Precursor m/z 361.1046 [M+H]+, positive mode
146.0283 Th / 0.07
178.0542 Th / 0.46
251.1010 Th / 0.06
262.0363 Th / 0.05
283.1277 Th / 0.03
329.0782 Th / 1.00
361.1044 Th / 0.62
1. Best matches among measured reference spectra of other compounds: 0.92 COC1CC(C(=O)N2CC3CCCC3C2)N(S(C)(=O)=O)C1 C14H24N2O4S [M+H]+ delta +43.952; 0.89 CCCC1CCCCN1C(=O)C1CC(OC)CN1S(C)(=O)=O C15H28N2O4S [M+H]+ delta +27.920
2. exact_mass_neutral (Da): 360.0967
3. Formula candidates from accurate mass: C12H19F3N2O5S (+1.8 ppm), C11H18F2N2O9 (-2.0 ppm), C14H20N2O7S (-5.0 ppm); 123 CHNOPSFCl formulas within 10 ppm
4. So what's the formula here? C12H19F3N2O5S
5. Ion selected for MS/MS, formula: C12H20F3N2O5S+
6. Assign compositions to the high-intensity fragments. 329.0782 C11H16F3N2O4S+, 251.1010 C10H14F3N2O2+, 178.0542 C6H12NO3S+
7. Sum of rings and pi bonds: 3
8. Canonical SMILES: COC1CC(C(=O)N2CCC(O)(C(F)(F)F)C2)N(S(C)(=O)=O)C1
9. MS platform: Bruker timsTOF Pro 2
10. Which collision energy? 20 eV
11. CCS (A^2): 172.9
